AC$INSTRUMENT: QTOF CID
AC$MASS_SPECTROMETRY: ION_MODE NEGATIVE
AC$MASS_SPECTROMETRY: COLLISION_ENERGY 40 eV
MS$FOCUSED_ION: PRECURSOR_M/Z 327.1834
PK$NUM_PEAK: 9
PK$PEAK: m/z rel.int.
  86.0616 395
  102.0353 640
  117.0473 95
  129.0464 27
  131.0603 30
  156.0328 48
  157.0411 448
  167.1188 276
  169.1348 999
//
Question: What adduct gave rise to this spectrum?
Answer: [M-H]-
Question: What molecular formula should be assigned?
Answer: C18H24N4O2
Question: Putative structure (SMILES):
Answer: CC(C)C(=O)NC1CCCN(C(=O)CNc2ccc(C#N)cc2)C1
